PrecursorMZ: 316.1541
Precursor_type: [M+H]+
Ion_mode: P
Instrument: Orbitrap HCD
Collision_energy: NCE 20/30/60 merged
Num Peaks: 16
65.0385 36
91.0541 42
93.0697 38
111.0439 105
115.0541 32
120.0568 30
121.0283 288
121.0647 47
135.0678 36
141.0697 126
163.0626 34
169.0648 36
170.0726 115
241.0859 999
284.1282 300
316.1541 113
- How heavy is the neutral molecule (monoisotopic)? 315.1471
- Candidate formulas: C18H21NO4 (-0.7 ppm), C13H22ClN5O2 (+2.0 ppm), C12H27Cl2N3O2 (-3.8 ppm), C9H20F3N7S (+4.8 ppm); 20 CHNOPSFCl formulas within 5 ppm
- Neutral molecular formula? C18H21NO4
- Top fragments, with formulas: 284.1282 C17H18NO3+; 241.0859 C15H13O3+; 121.0283 C7H5O2+
- Resolved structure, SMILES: O(CCOc1cccc(C(=O)NCCOC)c1)c1ccccc1
